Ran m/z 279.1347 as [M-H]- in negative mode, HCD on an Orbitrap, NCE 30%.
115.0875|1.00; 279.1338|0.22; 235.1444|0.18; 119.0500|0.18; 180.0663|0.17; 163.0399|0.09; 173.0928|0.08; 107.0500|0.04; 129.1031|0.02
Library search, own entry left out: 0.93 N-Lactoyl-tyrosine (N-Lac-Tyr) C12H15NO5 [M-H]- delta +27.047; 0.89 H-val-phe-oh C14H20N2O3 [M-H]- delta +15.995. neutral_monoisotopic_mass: 280.1423. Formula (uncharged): C14H20N2O4. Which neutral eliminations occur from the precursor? CO2 (carbon dioxide) to 235.1444. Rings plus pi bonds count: 6. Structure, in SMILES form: CC(C)C(N)C(=O)NC(Cc1ccc(O)cc1)C(=O)O. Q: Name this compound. Val-Tyr.
